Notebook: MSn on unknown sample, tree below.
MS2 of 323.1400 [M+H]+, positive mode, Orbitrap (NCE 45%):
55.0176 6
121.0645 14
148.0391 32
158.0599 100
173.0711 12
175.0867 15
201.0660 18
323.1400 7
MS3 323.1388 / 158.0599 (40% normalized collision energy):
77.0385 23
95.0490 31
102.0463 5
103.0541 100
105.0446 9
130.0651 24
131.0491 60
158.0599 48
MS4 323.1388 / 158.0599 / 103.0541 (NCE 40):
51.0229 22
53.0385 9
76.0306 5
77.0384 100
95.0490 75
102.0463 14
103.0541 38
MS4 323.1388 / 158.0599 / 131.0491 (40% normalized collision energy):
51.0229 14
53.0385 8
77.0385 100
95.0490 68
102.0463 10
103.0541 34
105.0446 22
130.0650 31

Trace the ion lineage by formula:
C19H19N2O3+, minus C9H11NO2 gives C10H8NO+, minus C2HNO gives C8H7+
C19H19N2O3+, minus C9H11NO2 gives C10H8NO+, minus CHN gives C9H7O+
formula: C19H18N2O3
smiles: COc1ccccc1CC(=O)NCc1ccc(-c2ccco2)nc1
